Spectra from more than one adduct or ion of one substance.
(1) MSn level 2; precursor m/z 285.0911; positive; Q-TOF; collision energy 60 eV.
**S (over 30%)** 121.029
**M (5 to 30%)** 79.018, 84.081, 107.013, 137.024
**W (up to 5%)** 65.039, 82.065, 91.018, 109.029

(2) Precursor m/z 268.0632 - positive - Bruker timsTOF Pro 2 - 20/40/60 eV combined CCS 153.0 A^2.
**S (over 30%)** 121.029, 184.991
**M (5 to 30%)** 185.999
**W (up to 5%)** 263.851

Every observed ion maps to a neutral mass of 284.0838 from 285.0911 as [M+H]+; 284.0825 from 268.0632 as [M+H-NH3]+.
formula: C12H16N2O4S
fragments: from the [M+H]+ precursor, 121.029 C7H5O2+, 107.013 C6H3O2+, 84.081 C5H10N+, 82.065 C5H8N+, 79.018 C5H3O+
smiles: CC1C(N)CCN1S(=O)(=O)c1ccc2c(c1)OCO2
